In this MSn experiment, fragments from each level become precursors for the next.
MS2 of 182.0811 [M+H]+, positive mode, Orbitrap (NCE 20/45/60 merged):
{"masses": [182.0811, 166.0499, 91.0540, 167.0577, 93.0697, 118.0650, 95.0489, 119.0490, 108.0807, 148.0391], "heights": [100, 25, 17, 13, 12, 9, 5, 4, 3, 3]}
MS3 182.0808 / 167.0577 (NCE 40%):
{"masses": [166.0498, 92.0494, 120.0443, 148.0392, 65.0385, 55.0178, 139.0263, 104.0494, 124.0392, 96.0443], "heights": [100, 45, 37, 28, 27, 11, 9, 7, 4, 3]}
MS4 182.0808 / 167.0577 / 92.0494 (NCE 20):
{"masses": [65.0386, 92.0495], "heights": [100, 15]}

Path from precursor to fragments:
C9H12NO3+, minus CH3 gives C8H9NO3+, minus C2H3O3 gives C6H6N+
Question: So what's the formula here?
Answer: C9H11NO3
Question: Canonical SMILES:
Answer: CC(C)c1cc(C(=O)O)cc(=O)[nH]1
